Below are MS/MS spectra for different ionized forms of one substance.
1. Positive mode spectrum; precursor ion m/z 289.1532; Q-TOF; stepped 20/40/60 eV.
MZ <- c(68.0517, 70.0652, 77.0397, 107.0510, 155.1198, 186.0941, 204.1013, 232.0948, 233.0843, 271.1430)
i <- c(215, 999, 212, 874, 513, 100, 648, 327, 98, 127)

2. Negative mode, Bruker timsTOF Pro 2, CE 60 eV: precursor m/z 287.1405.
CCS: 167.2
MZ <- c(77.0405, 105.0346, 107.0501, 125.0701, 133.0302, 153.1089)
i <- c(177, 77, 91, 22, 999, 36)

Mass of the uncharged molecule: 288.1459 from 289.1532 as [M+H]+; 288.1478 from 287.1405 as [M-H]-.
{"formula": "C16H20N2O3", "fragments": "from the [M+H]+ precursor, 204.1013 C12H14NO2+; 155.1198 C8H15N2O+; 107.0510 C7H7O+; 70.0652 C4H8N+; 68.0517 C4H6N+", "smiles": "O=C(NC1CC1)C1CCCN1C(=O)Cc1ccccc1O"}
